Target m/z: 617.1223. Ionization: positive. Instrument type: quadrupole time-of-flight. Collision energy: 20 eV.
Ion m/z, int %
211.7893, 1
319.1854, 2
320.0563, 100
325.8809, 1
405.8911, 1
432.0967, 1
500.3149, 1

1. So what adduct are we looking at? [2M+Na]+
2. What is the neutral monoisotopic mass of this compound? 297.0671
3. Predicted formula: C13H15NO5S
